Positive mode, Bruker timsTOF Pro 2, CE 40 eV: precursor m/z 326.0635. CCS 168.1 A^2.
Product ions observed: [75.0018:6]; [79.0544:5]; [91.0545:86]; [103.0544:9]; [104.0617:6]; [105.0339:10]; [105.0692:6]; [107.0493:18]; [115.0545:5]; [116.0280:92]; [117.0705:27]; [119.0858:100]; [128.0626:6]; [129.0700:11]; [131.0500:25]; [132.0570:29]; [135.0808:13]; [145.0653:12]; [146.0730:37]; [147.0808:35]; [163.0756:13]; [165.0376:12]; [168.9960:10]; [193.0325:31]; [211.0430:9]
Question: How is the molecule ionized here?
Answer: [M+H]+
Question: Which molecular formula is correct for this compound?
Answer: C13H15N3O3S2
Question: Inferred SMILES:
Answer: Cc1nnc(NS(=O)(=O)c2cccc3c2OC(C)(C)C3)s1
